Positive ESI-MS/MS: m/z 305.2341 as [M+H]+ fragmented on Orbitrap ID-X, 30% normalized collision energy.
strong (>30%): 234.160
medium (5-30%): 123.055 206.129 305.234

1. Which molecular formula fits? C17H28N4O
2. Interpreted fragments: 234.160 C13H20N3O+, 206.129 C11H16N3O+, 123.055 C6H7N2O+
3. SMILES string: CCn1nccc1C(=O)N1CCCCC1CCN1CCCC1
4. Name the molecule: 1-(1-ETHYL-1H-PYRAZOLE-5-CARBONYL)-2-[2-(PYRROLIDIN-1-YL)ETHYL]PIPERIDINE
